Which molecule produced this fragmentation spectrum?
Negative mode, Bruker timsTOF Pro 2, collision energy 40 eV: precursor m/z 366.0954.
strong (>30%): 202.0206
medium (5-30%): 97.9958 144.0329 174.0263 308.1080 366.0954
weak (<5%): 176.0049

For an [M-H]- ion, the uncharged species has mass 366.0954 + 1.0073 = 367.1027 Da.
Accurate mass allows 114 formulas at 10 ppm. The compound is C16H21N3O3S2 (+0.7 ppm, 8 rings plus double bonds).
Taking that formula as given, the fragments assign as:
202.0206 C10H6N2OS-, loss of C6H14NO2S
97.9958 C3H2N2S-, loss of C13H18NO3S
Bond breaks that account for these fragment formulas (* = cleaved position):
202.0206 *c1ccc(C(=O)Nc2nccs2)cc1
97.9958 *Nc1nccs1
Structure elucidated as CCCN(CCC)S(=O)(=O)c1ccc(C(=O)Nc2nccs2)cc1; its formula is C16H21N3O3S2.
